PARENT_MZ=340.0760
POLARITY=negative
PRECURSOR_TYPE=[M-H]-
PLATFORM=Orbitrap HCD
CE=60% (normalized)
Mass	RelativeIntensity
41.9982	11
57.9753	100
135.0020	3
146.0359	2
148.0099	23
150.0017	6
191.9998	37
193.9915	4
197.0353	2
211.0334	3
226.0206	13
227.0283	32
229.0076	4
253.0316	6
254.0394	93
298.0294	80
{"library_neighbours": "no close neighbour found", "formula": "C17H15N3O3S", "smiles": "CC(C)OC(=O)c1ccc2nc(NC(=O)c3cccnc3)sc2c1", "name": "isopropyl 2-[(3-pyridinylcarbonyl)amino]-1,3-benzothiazole-6-carboxylate"}
